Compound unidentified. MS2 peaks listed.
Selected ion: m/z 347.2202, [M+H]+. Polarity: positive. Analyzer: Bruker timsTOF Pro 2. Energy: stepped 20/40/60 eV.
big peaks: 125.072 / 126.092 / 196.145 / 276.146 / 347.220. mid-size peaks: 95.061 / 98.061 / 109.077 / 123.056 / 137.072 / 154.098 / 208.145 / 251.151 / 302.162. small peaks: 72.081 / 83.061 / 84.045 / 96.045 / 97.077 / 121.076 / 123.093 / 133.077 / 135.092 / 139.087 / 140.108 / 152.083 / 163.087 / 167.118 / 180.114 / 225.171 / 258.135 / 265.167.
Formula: C17H26N6O2
Smiles: CCN1CCOC(CNC(=O)Cc2cc(C)[nH]n2)C1c1cncn1C
